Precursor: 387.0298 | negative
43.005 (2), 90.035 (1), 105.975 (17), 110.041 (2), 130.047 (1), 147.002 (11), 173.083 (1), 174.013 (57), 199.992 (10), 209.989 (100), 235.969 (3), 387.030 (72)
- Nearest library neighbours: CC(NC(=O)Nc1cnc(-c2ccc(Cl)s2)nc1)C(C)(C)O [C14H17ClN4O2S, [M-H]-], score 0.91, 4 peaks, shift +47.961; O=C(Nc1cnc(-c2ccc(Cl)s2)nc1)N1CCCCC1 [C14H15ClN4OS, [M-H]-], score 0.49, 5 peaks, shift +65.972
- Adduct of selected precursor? [M-H]-
- neutral_monoisotopic_mass: 388.0372
- Molecular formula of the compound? C15H12ClF3N4OS
- Note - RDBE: 10
- List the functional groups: urea, piperidine, pyrrolidine, thiophene, pyrimidine, trifluoromethyl, aryl chloride
- Annotated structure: O=C(Nc1cnc(-c2ccc(Cl)s2)nc1)N1CC2CC2(C(F)(F)F)C1
- Instrument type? Orbitrap ID-X
- Collision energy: merged NCE 20/45/60
